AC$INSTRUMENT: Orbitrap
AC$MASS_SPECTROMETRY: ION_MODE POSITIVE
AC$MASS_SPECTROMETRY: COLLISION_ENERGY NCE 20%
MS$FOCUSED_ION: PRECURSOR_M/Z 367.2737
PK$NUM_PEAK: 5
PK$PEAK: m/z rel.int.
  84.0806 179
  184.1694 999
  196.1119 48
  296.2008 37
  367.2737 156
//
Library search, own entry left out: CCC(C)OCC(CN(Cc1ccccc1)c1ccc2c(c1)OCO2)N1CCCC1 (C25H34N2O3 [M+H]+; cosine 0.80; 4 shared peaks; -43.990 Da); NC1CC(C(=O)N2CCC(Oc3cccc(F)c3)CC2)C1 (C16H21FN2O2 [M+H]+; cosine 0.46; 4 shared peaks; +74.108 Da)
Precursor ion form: [M+H]+
Formula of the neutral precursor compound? C24H34N2O
Molecule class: Benzene and substituted derivatives / Phenylmethylamines
Groups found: tertiary amine; aniline nitrogen; benzene ring; pyrrolidine
Title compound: bepridil
Resolved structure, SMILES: CC(C)COCC(CN(Cc1ccccc1)c1ccccc1)N1CCCC1
